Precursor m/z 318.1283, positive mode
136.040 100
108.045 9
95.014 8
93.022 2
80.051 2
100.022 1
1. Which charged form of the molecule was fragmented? [M+H]+
2. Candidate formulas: C8H21ClFN7OS (+3.0 ppm), C16H19N3O2S (+3.9 ppm), C13H23ClF3NS (+5.8 ppm); 50 CHNOPSFCl formulas within 10 ppm
3. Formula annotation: C16H19N3O2S
4. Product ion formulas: 136.040 C7H6NO2+; 108.045 C6H6NO+
5. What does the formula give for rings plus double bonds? 9
6. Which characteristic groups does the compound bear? amide; methoxy; pyridine; piperidine; thiazole
7. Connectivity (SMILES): COc1ccc(C(=O)N2CCCCC2c2nc(C)cs2)cn1
8. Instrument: Bruker timsTOF Pro 2
9. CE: 40 eV
10. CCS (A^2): 173.6
